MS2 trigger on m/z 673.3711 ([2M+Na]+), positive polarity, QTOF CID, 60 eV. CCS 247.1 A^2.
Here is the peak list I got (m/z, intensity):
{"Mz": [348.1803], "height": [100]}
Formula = C18H23N5O
